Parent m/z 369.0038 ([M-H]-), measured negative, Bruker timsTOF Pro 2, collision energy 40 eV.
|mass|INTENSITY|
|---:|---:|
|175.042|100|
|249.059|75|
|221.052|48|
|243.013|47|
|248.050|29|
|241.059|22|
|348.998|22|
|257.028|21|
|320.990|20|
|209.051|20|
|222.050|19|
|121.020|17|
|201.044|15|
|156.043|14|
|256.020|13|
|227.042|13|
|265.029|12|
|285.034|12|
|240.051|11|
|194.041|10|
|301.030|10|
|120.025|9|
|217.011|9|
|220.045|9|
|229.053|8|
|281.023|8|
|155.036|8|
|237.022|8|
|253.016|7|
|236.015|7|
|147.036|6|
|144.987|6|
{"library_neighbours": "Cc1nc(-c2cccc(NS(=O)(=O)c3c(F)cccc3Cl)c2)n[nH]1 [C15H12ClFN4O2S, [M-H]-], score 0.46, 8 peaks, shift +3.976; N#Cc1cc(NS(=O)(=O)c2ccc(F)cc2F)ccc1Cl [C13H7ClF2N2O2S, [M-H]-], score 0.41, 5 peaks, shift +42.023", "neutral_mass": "370.0103", "formula": "C14H9ClF2N4O2S", "rdbe": "11", "smiles": "O=S(=O)(Nc1cc(-c2nc[nH]n2)ccc1F)c1c(F)cccc1Cl", "name": "2-chloro-6-fluoro-N-[2-fluoro-5-(1H-1,2,4-triazol-3-yl)phenyl]benzene-1-sulfonamide"}
